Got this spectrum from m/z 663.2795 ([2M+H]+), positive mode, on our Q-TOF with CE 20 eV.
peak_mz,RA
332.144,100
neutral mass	331.1354
formula	C17H21N3O2S
precursor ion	C34H43N6O4S2+
